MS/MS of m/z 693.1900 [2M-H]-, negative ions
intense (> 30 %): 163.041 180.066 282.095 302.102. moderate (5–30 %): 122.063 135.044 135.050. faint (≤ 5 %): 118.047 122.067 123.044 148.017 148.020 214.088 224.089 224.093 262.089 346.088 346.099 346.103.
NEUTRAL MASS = 347.0981
FORMULA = C15H16F3NO5
FRAGMENTS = 302.102 C14H15F3NO3-; 224.093 C11H14NO4-; 180.066 C9H10NO3-; 135.050 C5H7F2NO-; 135.044 C8H7O2-
RDBE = 7
SMILES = COc1cccc(OCC(=O)N2CCC(C(=O)O)(C(F)(F)F)C2)c1
INSTRUMENT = Bruker timsTOF Pro 2
COLLISION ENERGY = 40 eV
CCS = 239.1
